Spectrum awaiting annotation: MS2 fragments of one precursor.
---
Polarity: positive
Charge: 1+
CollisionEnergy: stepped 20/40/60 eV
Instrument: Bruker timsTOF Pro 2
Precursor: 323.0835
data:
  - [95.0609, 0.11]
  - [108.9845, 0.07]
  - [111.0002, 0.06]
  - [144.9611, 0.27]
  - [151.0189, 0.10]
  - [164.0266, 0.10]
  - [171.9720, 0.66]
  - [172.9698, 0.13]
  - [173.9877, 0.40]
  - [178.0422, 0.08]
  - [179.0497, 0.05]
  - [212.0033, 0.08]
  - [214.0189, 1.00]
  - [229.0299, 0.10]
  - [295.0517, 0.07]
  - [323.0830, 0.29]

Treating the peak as [M+H]+ leaves a neutral of 323.0835 - 1.0073 = 322.0762 Da.
Neutral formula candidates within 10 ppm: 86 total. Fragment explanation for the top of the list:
C11H17ClFN4O2P +0.2 ppm, 96%
C12H17Cl2FN4O -0.4 ppm, 86%
C10H13ClF2N6O2 +1.8 ppm, 93%
C9H13F2N6O3P +2.3 ppm, 96%
C15H16Cl2N4 +3.2 ppm, 96%
Tied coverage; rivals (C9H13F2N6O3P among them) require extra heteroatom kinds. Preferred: C15H16Cl2N4, +3.2 ppm, RDBE 9.
Consistent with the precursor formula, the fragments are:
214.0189 C10H10Cl2N+, loss of C5H7N3
173.9877 C7H6Cl2N+, loss of C8H11N3
171.9720 C7H4Cl2N+, loss of C8H13N3
164.0266 C9H7ClN+, loss of C6H10ClN3
151.0189 C8H6ClN+, loss of C7H11ClN3
144.9611 C6H3Cl2+, loss of C9H14N4
95.0609 C5H7N2+, loss of C10H10Cl2N2
Explained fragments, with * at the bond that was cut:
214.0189 *C1CCN(c2ccc(Cl)cc2Cl)C1
144.9611 *c1ccc(Cl)cc1Cl
95.0609 *Cc1cncnc1
Formula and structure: C15H16Cl2N4; c1cc(Cl)cc(Cl)c1N1CCC(NCc2cncnc2)C1
